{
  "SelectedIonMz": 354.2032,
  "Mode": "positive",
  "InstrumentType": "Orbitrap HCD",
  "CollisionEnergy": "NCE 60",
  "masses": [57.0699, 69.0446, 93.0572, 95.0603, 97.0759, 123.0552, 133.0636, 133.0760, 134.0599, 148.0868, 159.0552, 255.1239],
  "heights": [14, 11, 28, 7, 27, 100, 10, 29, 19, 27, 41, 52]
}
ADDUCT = [M+H]+
FORMULA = C18H23N7O
SMILES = CCc1c(C(=O)Nc2cccc(-c3nnnn3C)c2)cnn1C(C)(C)C
NAME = 1-tert-butyl-5-ethyl-N-[3-(1-methyl-1H-1,2,3,4-tetrazol-5-yl)phenyl]-1H-pyrazole-4-carboxamide
